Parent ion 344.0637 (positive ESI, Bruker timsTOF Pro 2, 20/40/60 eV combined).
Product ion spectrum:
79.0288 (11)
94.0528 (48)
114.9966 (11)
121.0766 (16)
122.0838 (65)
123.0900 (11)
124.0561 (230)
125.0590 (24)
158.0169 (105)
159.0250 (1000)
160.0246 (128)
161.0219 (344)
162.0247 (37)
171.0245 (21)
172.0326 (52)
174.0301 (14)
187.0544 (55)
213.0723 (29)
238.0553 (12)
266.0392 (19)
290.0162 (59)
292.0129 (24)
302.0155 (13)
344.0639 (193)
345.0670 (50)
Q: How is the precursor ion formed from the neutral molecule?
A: [M+H]+
Q: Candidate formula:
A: C14H15ClFN3O2S
Q: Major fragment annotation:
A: 290.0162 C10H10ClFN3O2S+; 187.0544 C7H11N2O2S+; 158.0169 C7H6ClFN+; 124.0561 C7H7FN+; 122.0838 C7H10N2+; 94.0528 C5H6N2+
Q: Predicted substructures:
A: aniline nitrogen; sulfonamide; benzene ring; pyrazole; aryl fluoride; aryl chloride
Q: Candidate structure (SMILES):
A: Cc1cc(F)cc(Cl)c1NS(=O)(=O)c1ccnn1C1CCC1
